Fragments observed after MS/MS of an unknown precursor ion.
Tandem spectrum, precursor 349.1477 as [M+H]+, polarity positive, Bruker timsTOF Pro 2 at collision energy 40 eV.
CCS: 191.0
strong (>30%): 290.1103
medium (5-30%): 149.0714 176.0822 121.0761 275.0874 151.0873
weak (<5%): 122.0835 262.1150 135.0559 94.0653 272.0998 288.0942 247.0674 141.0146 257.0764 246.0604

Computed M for [M+H]+: 349.1477 - 1.0073 = 348.1404
Accurate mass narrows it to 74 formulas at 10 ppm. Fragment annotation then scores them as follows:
C12H16N10O3 -0.7 ppm, 100%
C17H18F2N4O2 +1.8 ppm, 100%
C20H17FN4O +5.1 ppm, 100%
Candidates C17H18F2N4O2 and C12H16N10O3 share identical fragment coverage; final call C17H18F2N4O2 (+1.8 ppm, RDBE 10).
Here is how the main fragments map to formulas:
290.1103 C15H14F2N3O+, loss of C2H5NO
262.1150 C14H14F2N3+, loss of C3H5NO2
176.0822 C9H10N3O+, loss of C8H9F2NO
149.0714 C8H9N2O+, loss of C9H10F2N2O
122.0835 C7H10N2+, loss of C10H9F2N2O2
121.0761 C7H9N2+, loss of C10H10F2N2O2
Proposed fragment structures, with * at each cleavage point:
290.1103 *C(NC(=O)c1ccc(N(C)C)nc1)c1ccc(F)c(F)c1
176.0822 *C(*)NC(=O)c1ccc(N(C)C)nc1
149.0714 *C(=O)c1ccc(N(C)C)nc1
122.0835 *c1ccc(N(C)C)nc1
The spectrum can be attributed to 2-(3,4-difluorophenyl)-2-{[6-(dimethylamino)pyridin-3-yl]formamido}-N-methylacetamide, C17H18F2N4O2, CNC(=O)C(NC(=O)c1ccc(N(C)C)nc1)c1ccc(F)c(F)c1.
